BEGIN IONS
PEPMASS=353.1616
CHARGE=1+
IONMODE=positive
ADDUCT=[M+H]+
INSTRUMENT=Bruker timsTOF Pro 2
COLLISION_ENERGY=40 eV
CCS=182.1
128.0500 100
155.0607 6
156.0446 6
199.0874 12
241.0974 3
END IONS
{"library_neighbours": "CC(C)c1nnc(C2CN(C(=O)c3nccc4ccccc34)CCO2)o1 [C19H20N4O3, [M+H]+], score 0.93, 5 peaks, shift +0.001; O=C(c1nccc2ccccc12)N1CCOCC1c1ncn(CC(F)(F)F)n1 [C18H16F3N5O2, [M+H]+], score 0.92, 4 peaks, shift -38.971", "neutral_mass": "352.1535", "candidate_formulas": "C19H20N4O3 (+2.2 ppm), C18H25ClN2O3 (-3.0 ppm), C13H22F2N4O5 (-4.3 ppm); 57 CHNOPSFCl formulas within 10 ppm", "formula": "C19H20N4O3", "groups": "amide; benzene ring; pyridine; morpholine", "smiles": "CC(C)c1nnc(C2CN(C(=O)c3ccc4ccccc4n3)CCO2)o1"}
